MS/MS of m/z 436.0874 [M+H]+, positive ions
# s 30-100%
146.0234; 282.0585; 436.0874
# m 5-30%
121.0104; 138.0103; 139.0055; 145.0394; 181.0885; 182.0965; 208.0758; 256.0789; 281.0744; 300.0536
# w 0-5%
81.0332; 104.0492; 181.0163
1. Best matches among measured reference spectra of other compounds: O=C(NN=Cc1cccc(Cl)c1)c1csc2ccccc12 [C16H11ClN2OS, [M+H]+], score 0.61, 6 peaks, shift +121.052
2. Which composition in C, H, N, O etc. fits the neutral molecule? C23H18ClN3O2S
3. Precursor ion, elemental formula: C23H19ClN3O2S+
4. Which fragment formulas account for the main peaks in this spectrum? 300.0536 C15H11ClN3O2+; 282.0585 C16H12NO2S+; 208.0758 C14H10NO+; 146.0234 C8H4NO2+; 138.0103 C7H5ClN+
5. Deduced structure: O=C(NN=Cc1ccc(Cl)cc1)c1ccc(N2C(=O)CSC2c2ccccc2)cc1
6. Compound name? N'-(4-chlorobenzylidene)-4-(4-oxo-2-phenyl-1,3-thiazolidin-3-yl)benzohydrazide
7. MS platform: Orbitrap ID-X
8. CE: NCE 20/45/60 merged
